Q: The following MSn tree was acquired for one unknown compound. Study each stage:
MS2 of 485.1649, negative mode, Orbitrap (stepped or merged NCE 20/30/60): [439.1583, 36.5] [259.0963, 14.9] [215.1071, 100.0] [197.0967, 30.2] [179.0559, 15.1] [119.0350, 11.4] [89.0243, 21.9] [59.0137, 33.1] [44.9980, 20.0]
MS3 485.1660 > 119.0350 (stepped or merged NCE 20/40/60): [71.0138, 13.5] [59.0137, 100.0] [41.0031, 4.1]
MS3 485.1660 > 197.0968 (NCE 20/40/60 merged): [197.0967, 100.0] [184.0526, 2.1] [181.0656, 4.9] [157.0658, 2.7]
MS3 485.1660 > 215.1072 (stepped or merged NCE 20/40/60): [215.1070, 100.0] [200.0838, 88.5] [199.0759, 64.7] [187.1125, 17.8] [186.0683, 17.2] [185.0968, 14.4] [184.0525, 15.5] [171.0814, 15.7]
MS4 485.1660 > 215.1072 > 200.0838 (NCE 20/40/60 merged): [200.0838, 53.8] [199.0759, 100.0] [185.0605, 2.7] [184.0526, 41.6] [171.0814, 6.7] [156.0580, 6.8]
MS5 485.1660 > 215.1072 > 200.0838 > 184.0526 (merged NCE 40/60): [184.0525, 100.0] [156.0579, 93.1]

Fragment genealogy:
C22H29O12- -(C18H22O8)-> C4H7O4-
C22H29O12- -(C8H16O11)-> C14H13O-
C22H29O12- -(C8H14O10)-> C14H15O2- -(CH3)-> C13H12O2- -(CH4)-> C12H8O2-
{"adduct": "[M+HCOO]-", "formula": "C21H28O10", "class": "Organooxygen compounds / Carbohydrates and carbohydrate conjugates", "np_class": "Terpenoids; Sesquiterpenoids; Guaiane sesquiterpenoids", "smiles": "C12=C(C)CC(O)C3C(C)C(=O)OC3C1C(COC1OC(CO)C(O)C(O)C1O)=CC2=O", "name": "Cichorioside B"}
